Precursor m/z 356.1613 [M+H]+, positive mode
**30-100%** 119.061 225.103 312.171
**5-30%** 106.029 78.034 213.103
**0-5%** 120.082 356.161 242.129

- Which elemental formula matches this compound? C19H21N3O4
- Loss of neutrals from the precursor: CO2 (carbon dioxide) to 312.171
- Structure, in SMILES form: CN(C(=O)c1ccncc1)c1ccc(CNC(=O)C(C)(C)C(=O)O)cc1
- Instrument: Bruker timsTOF Pro 2
- Collision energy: stepped 20/40/60 eV
- Collision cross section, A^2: 175.6
